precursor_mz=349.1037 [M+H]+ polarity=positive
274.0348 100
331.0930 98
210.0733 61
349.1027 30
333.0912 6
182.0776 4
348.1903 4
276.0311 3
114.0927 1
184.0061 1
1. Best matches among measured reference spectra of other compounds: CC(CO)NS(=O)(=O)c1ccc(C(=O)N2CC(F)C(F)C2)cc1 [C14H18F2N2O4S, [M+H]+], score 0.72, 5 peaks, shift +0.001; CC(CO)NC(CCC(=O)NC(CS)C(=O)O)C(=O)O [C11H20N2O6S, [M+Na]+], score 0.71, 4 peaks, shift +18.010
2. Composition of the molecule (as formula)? C14H18F2N2O4S
3. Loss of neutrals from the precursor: H2O (water) to 331.0930
4. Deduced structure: CC(O)CNS(=O)(=O)c1ccc(C(=O)N2CC(F)C(F)C2)cc1
5. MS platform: Bruker timsTOF Pro 2
6. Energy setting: 20 eV
7. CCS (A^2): 185.4
